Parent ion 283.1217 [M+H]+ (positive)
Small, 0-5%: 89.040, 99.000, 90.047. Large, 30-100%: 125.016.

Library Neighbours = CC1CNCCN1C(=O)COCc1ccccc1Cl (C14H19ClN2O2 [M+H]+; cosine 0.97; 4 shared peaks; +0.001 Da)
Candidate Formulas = C9H16F2N4O4 (+1.6 ppm), C12H18N4O2S (-2.2 ppm), C14H19ClN2O2 (+3.3 ppm), C10H23N2O3PS (-8.1 ppm); 27 CHNOPSFCl formulas within 10 ppm
Formula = C14H19ClN2O2
Diagnostic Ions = 125.016 = chlorobenzyl
Name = 2-[(2-chlorophenyl)methoxy]-N-methyl-N-(pyrrolidin-3-yl)acetamide
Smiles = CN(C(=O)COCc1ccccc1Cl)C1CCNC1
Instrument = Bruker timsTOF Pro 2
Collision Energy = 40 eV
Ccs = 164.3
